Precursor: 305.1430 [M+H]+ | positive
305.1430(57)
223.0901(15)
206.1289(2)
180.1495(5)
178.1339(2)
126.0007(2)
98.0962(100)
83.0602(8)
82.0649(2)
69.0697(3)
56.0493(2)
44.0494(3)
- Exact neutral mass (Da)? 304.1358
- Chemical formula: C15H20N4OS
- What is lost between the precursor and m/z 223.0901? C4H6N2
- Functional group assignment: urea, piperidine, thiophene, imidazole
- What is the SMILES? Cc1nccn1CC1CCN(C(=O)Nc2cccs2)CC1
- Which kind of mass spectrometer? Orbitrap ID-X, MSn scans merged into one pseudo-MS2
- Collision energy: stepped or merged NCE 20/30/40/60
